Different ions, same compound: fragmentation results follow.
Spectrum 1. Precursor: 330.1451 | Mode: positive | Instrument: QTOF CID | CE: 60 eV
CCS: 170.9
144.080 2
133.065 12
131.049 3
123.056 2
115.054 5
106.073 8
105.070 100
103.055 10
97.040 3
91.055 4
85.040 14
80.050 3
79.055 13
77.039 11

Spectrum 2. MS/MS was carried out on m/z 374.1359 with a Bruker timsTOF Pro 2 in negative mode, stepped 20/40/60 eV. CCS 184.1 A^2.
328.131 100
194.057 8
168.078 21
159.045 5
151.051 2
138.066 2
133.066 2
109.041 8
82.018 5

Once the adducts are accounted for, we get 329.1378 from 330.1451 as [M+H]+, 329.1377 from 374.1359 as [M+HCOO]-.
Empirical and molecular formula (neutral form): C17H19N3O4. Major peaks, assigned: from the [M+H]+ precursor, 133.065 C9H9O+; 105.070 C8H9+; 85.040 C3H5N2O+; 79.055 C6H7+; 77.039 C6H5+. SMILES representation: O=C(Cc1ccc2c(c1)COC2)NC1COCC1Oc1cn[nH]c1.
